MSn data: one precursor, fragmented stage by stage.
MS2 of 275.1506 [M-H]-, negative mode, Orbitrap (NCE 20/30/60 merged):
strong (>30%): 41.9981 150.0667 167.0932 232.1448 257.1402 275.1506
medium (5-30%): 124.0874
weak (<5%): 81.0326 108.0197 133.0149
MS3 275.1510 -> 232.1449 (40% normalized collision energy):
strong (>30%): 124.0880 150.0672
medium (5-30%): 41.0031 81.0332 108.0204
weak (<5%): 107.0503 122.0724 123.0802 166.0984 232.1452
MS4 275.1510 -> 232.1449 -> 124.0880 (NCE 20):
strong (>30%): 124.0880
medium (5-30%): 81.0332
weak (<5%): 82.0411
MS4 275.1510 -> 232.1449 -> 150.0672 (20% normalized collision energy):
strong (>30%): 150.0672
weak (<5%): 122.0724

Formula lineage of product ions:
C14H19N4O2- -(CHNO)-> C13H18N3O- -(C7H8O)-> C6H10N3-
C14H19N4O2- -(CHNO)-> C13H18N3O- -(C6H10)-> C7H8N3O-
FORMULA: C14H20N4O2
SMILES: CC#CCCCC(=O)Nc1c(C(N)=O)n[nH]c1C(C)C
